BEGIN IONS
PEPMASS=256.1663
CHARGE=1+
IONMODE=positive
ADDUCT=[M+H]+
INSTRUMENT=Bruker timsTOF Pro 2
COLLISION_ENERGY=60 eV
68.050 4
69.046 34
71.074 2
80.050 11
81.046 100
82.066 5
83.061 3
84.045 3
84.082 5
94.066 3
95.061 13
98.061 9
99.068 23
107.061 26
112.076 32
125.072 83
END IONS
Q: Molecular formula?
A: C12H21N3O3
Q: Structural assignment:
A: COCC1CN(CC(O)Cn2cccn2)CCO1
